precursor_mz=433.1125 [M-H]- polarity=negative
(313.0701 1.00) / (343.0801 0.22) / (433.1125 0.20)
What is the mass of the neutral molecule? 434.1213
Which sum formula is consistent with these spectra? C21H22O10
Interpreted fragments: 343.0801 C18H15O7-, 313.0701 C17H13O6-
What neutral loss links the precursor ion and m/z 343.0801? C3H6O3
Compound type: Flavonoid glycosides
Annotated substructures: ketone, phenol, alcohol, benzene ring
Annotated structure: O=C1CC(c2ccc(O)cc2)Oc2cc(O)c(C3OC(CO)C(O)C(O)C3O)c(O)c21
Library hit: Naringenin-6-C-glucoside
Instrument: Orbitrap ID-X
Energy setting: NCE 20
